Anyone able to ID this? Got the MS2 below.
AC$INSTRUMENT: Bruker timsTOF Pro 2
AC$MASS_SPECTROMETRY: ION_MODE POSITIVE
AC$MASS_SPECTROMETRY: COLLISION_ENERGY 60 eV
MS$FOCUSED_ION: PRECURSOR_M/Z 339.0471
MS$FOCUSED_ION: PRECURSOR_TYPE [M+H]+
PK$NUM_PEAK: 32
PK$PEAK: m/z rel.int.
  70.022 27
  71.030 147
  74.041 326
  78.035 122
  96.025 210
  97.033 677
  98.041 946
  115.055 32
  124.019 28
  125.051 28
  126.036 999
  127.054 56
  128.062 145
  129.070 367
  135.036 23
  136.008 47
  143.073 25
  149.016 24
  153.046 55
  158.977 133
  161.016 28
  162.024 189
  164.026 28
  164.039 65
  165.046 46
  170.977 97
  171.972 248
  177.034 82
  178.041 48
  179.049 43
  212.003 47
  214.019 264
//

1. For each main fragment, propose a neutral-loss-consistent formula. 171.972 C7H4Cl2N+, 129.070 C10H9+, 126.036 C6H5FNO+, 98.041 C5H5FN+, 97.033 C5H4FN+
2. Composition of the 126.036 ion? C6H5FNO+
3. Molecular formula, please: C16H13Cl2FN2O
4. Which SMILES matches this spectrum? O=C(c1cncc(F)c1)N1CCCC1c1ccc(Cl)c(Cl)c1
